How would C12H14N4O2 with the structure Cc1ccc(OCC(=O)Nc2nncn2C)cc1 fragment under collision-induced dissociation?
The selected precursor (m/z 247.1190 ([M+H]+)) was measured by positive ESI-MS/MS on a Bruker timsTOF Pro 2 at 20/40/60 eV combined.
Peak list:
77.0395 : 4%,
82.0411 : 4%,
91.0553 : 31%,
93.0710 : 4%,
97.0519 : 13%,
98.0595 : 21%,
99.0676 : 39%,
111.0675 : 100%,
121.0660 : 12%,
125.0468 : 43%,
139.0622 : 8%,
140.0702 : 19%,
247.1204 : 54%
